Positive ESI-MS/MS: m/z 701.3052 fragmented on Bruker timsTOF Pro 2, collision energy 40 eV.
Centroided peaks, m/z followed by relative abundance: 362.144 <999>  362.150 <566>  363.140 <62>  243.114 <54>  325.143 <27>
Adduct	[2M+Na]+
Formula	C19H21N3O3
Groups	amide; methoxy; nitrile; benzene ring; pyridine
Smiles	COc1c(C)cnc(CNC(=O)C(C)Oc2ccccc2C#N)c1C
Name	2-(2-cyanophenoxy)-N-[(4-methoxy-3,5-dimethylpyridin-2-yl)methyl]propanamide
